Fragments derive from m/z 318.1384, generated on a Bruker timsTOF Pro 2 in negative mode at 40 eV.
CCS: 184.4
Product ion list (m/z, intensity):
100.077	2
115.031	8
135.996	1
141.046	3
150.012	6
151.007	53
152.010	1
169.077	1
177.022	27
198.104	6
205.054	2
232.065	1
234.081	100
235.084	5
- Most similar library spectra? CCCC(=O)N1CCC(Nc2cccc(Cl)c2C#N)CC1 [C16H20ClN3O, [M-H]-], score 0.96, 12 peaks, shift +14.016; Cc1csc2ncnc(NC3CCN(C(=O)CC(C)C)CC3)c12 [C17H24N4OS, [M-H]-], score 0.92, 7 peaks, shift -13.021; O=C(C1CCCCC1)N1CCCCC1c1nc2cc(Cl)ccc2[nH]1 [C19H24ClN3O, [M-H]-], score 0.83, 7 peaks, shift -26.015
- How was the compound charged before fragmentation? [M-H]-
- Mass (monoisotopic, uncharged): 319.1451
- State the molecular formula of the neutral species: C17H22ClN3O
- Output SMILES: CC(C)CC(=O)N1CCC(Nc2ccc(C#N)c(Cl)c2)CC1
